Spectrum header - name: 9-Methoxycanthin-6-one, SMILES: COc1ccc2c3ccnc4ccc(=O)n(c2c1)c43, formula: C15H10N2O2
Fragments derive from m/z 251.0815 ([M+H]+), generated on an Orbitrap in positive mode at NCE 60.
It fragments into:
180.068=25.4% 208.063=100.0% [C13H8N2O+] 236.058=32.5% [C14H8N2O2+] 251.082=6.2% [C15H11N2O2+]
